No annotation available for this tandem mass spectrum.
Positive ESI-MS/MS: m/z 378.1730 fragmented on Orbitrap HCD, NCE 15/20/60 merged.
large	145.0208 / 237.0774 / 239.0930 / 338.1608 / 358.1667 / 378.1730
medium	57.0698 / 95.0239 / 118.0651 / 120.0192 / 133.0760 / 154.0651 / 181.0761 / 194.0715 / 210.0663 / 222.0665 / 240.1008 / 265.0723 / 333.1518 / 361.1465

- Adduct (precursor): [M+H]+
- What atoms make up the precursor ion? C18H22F2N5O2+
- Which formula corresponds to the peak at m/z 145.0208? C5H3F2N2O+
- Formula: C18H21F2N5O2
- DBE: 10
- Which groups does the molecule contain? amide; urea; benzene ring; pyrazole
- SMILES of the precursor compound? C(C(C)C)n1ncc(C(=O)Nc2ccc3c(c2)CCN3C(N)=O)c1C(F)F
